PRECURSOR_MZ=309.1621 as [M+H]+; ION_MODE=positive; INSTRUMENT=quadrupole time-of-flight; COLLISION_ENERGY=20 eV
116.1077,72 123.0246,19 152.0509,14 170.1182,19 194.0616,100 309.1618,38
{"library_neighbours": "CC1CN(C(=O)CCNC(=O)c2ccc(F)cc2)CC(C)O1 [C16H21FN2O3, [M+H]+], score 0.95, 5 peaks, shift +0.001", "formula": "C16H21FN2O3", "fragments": "194.0616 C10H9FNO2+, 170.1182 C9H16NO2+, 116.1077 C6H14NO+", "rdbe": "7", "groups": "amide; benzene ring; aryl fluoride", "smiles": "O1CCC(C)N(C(=O)CCNC(=O)c2ccc(F)cc2)CC1"}
